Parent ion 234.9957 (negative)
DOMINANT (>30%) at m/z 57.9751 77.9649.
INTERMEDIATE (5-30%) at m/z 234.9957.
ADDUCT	[M-H]-
FORMULA	C5H8N4O3S2
RDBE	4
CLASS	Organoheterocyclic compounds > Azoles > Thiadiazoles
NAME	methazolamide
SMILES	O=S(N)(=O)c1nn(C)c(=NC(C)=O)s1
INSTRUMENT	Orbitrap ID-X
COLLISION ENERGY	stepped or merged NCE 20/30/60
